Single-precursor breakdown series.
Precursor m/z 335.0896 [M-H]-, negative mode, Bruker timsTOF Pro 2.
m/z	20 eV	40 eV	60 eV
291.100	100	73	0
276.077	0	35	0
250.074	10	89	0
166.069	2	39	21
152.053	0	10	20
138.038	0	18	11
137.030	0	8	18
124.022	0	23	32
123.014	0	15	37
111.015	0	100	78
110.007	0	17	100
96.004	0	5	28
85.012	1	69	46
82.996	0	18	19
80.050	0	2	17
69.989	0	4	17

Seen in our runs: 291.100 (C15H19N2S2-) tops the low-energy scan, 110.007 (C5H4NS-) tops the high-energy scan.
FRAGMENTS	291.100 C15H19N2S2-, 276.077 C14H16N2S2-, 166.069 C9H12NS-, 152.053 C8H10NS-, 138.038 C7H8NS-, 137.030 C7H7NS-, 124.022 C6H6NS-, 123.014 C6H5NS-
FORMULA	C16H20N2O2S2
SMILES	Cc1nc(C2CCCN(Cc3ccc(C(=O)O)s3)C2)sc1C
